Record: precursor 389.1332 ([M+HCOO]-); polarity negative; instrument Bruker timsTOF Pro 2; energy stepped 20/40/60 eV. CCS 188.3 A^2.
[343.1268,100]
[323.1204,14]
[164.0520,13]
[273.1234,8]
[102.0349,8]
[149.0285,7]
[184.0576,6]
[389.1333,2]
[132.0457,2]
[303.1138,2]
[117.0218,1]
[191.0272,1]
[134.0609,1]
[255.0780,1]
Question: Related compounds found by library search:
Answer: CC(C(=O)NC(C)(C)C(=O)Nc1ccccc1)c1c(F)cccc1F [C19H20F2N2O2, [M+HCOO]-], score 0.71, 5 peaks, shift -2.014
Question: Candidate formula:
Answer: C16H19F3N2O3
Question: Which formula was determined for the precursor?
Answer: C17H20F3N2O5-
Question: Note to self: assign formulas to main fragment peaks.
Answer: 343.1268 C16H18F3N2O3-; 323.1204 C16H17F2N2O3-; 164.0520 C9H7FNO-
Question: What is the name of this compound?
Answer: 3-{7-oxabicyclo[2.2.1]heptan-2-yl}-1-[2,2,2-trifluoro-1-(4-methoxyphenyl)ethyl]urea
Question: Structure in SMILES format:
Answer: COc1ccc(C(NC(=O)NC2CC3CCC2O3)C(F)(F)F)cc1
